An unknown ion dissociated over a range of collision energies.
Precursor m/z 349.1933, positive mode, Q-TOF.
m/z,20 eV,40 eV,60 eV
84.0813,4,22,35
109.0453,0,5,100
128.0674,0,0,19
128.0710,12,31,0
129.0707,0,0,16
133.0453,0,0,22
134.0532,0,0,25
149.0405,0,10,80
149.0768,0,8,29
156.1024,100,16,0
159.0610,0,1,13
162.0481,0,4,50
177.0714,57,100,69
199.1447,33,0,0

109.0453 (C7H6F+) becomes the base peak at high energy, while 156.1024 (C8H14NO2+) holds that role at low energy.
Ionization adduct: [M+H]+
Fragment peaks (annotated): 199.1447 C10H19N2O2+; 177.0714 C11H10FO+; 162.0481 C10H7FO+; 159.0610 C11H8F+; 156.1024 C8H14NO2+; 149.0768 C10H10F+; 149.0405 C9H6FO+; 134.0532 C9H7F+
Formula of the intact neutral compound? C19H25FN2O3
What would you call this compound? 4-ethoxy-N-[1-(5-fluoro-3-methyl-1-benzofuran-2-yl)ethyl]piperidine-1-carboxamide
Please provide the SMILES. Cc1c(C(C)NC(=O)N2CCC(OCC)CC2)oc2ccc(F)cc12
